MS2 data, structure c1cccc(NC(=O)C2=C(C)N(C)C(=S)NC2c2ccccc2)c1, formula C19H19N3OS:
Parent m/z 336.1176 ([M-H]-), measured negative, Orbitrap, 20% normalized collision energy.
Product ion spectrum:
**Major [above 30% of base peak]** 57.975 [CNS-], 217.080 [C12H13N2S-], 336.117 [C19H18N3OS-]
**Moderate [5-30%]** 243.059 [C13H11N2OS-], 245.062 [C12H11N3OS-], 263.118 [C17H15N2O-], 302.129, 319.090 [C19H15N2OS-]
**Minor [below 5%]** 92.050 [C6H6N-], 144.045 [C9H6NO-], 160.076 [C10H10NO-], 277.134 [C18H17N2O-]
